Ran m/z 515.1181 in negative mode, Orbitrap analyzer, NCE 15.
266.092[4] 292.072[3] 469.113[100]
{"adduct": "[M+HCOO]-", "candidate_formulas": "C23H17F3N4O4 (-0.6 ppm), C15H22Cl2F6N6 (+2.5 ppm), C16H14F4N10O3 (+2.7 ppm), C16H23FN2O13 (+3.1 ppm), C12H28ClN4O11P (+3.9 ppm); 196 CHNOPSFCl formulas within 5 ppm", "formula": "C23H17F3N4O4", "name": "2-{3-benzyl-2,4-dioxo-1H,2H,3H,4H-pyrido[3,2-d]pyrimidin-1-yl}-N-[4-(trifluoromethoxy)phenyl]acetamide", "smiles": "C(F)(F)(F)Oc1ccc(NC(=O)Cn2c(=O)n(Cc3ccccc3)c(=O)c3ncccc32)cc1"}
